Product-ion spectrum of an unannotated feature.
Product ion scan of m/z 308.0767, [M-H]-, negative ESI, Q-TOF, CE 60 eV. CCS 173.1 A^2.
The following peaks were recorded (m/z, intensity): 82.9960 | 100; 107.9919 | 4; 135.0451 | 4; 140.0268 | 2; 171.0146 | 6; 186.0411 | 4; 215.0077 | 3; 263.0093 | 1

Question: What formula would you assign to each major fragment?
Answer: 135.0451 C8H7O2-, 82.9960 C4H3S-
Question: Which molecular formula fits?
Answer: C15H16FNO3S
Question: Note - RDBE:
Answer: 8
Question: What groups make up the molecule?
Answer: amide, methoxy, benzene ring, thiophene, aryl fluoride
Question: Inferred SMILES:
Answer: COc1cc(F)c(C(C)NC(=O)c2cccs2)cc1OC
